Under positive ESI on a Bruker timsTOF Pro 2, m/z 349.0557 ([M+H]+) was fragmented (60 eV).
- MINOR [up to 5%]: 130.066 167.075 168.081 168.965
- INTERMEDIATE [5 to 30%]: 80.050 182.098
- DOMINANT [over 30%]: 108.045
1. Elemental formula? C16H17BrN2O2
2. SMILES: [nH]1ccc(C(=O)N2CCOC(c3cccc(Br)c3)C2)c1C
